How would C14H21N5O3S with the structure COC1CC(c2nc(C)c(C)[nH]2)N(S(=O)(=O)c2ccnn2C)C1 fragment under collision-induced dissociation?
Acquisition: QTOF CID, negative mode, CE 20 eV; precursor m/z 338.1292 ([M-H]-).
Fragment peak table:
strong (>30%): 145.007 [C4H5N2O2S-] 306.103 [C13H16N5O2S-]
medium (5-30%): 133.077 [C8H9N2-] 338.130 [C14H20N5O3S-]
weak (<5%): 160.019 [C4H6N3O2S-]
CCS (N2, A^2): 179.4
